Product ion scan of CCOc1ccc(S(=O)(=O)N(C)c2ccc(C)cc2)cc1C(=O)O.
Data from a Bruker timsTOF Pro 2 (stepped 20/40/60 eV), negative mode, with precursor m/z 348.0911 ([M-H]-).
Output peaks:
INTENSE: 139.994 [C6H4O2S-], 276.071 [C14H14NO3S-], 260.075 [C14H14NO2S-], 185.028 [C8H9O3S-], 141.001 [C6H5O2S-], 108.022 [C6H4O2-], 92.028 [C6H4O-], 155.989 [C6H4O3S-] | MODERATE: 121.030 [C7H5O2-], 76.032 [C6H4-], 168.996 [C7H5O3S-], 120.082 [C8H10N-], 105.035 [C7H5O-], 121.066 [C8H9O-] | FAINT: 196.113, 304.103 [C16H18NO3S-], 184.044 [C8H10NO2S-], 77.041 [C6H5-]
CCS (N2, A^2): 180.5
